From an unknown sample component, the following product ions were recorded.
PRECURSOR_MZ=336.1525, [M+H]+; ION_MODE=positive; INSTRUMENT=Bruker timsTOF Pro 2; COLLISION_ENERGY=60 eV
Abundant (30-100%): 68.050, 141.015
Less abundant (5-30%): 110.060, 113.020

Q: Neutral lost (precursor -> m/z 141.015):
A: C10H17N3O
Q: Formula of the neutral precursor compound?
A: C17H19F2N3O2
Q: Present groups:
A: amide; tertiary amine; benzene ring; piperazine; aryl fluoride
Q: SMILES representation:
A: Cc1noc(C)c1CN1CCN(C(=O)c2c(F)cccc2F)CC1
